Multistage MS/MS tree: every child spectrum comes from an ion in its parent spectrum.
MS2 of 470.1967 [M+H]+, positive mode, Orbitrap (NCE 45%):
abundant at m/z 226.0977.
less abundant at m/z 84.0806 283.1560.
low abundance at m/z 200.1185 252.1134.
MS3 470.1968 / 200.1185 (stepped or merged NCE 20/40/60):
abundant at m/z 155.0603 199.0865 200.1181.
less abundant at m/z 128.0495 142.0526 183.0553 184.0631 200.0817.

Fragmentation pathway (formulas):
C24H29ClN5O3+, minus C12H15ClN2O3 gives C12H14N3+
Formula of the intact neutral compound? C24H28ClN5O3. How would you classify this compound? Piperazines. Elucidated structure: COc1cc(OC)c(NC(=O)Nc2ccc3nc(N4CCN(C)CC4)cc(C)c3c2)cc1Cl.
